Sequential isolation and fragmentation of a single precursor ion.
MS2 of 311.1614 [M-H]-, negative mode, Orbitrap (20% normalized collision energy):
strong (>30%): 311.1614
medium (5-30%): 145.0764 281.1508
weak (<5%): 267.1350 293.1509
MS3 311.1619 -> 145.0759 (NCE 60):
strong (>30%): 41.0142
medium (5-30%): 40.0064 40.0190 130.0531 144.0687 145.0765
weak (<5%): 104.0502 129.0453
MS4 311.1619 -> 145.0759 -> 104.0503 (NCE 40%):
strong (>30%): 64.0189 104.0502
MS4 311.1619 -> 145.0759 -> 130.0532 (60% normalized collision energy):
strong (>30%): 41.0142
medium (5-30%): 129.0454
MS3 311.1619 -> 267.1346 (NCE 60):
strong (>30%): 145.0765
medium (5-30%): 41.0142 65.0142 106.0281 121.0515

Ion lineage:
C16H19N6O- -(C2H4O)-> C14H15N6-
- What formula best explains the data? C16H20N6O
- 2D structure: Cc1cc(C)cc(Nc2nc(NCCO)c3cnn(C)c3n2)c1
